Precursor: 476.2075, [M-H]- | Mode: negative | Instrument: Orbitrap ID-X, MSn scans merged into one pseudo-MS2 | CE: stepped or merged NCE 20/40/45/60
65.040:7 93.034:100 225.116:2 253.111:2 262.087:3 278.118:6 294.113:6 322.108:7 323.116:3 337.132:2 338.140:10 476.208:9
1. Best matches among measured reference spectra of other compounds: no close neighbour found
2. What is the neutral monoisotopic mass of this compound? 477.2151
3. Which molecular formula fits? C28H31NO6
4. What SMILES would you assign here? COc1ccc(C2C(C(=O)OCCOc3ccccc3)=C(C)NC3=C2C(=O)CC(C)(C)C3)cc1O
